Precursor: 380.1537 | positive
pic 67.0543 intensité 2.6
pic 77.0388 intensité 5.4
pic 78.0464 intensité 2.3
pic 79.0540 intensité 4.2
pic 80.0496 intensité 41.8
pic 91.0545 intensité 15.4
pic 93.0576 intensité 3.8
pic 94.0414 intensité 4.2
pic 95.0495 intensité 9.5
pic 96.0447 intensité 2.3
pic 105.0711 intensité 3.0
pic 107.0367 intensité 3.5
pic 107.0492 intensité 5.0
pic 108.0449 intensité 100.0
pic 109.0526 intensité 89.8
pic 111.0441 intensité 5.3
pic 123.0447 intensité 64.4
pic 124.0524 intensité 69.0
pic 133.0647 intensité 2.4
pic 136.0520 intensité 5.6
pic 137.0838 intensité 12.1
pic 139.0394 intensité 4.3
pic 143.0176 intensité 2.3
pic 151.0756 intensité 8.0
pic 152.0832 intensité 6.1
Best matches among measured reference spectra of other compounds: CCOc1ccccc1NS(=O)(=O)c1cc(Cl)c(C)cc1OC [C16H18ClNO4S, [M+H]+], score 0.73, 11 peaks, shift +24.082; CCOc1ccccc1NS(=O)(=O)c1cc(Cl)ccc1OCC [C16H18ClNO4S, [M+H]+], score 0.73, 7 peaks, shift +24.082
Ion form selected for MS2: [M+H]+
Which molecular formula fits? C19H25NO5S
Any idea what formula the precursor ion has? C19H26NO5S+
Candidate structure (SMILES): CCOc1cc(S(=O)(=O)Nc2ccccc2OCC)c(OCC)cc1C
Compound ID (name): 2,5-diethoxy-N-(2-ethoxyphenyl)-4-methylbenzene-1-sulfonamide
Instrument: Bruker timsTOF Pro 2
Collision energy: 60 eV
Collision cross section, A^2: 191.6
